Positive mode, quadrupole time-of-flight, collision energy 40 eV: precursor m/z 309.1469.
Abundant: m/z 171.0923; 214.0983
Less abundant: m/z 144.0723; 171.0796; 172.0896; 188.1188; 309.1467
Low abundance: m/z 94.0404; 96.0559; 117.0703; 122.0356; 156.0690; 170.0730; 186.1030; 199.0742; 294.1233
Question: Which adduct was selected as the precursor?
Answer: [M+H]+
Question: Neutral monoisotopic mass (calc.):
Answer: 308.1386
Question: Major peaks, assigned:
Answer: 214.0983 C12H12N3O+, 188.1188 C11H14N3+, 171.0923 C11H11N2+
Question: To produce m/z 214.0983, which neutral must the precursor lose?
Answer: C4H5N3
Question: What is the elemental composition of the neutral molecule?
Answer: C16H16N6O
Question: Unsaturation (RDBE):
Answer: 12
Question: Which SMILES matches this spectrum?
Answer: CC(NC(=O)c1nccnc1N)c1ccc(-n2ccnc2)cc1
